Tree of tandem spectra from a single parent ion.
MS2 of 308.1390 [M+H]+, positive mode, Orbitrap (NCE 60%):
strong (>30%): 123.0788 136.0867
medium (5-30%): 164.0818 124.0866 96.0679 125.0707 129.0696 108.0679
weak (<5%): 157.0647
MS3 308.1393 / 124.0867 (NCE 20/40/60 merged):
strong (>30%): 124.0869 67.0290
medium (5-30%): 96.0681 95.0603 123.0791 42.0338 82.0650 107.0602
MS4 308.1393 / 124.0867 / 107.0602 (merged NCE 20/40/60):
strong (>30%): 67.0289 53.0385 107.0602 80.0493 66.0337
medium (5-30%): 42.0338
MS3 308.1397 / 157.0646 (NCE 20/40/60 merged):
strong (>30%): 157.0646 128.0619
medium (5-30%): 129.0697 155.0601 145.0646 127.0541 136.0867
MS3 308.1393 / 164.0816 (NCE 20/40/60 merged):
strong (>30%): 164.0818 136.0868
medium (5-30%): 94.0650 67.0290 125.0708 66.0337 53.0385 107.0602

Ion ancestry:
C18H18N3O2+, minus C12H8O2 gives C6H10N3+, minus H3N gives C6H7N2+
C18H18N3O2+, minus C7H9N3O gives C11H9O+
C18H18N3O2+, minus C10H8O gives C8H10N3O+
Which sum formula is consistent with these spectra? C18H17N3O2. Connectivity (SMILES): Cc1cc(C)nc(NC(=O)COc2ccc3ccccc3c2)n1.
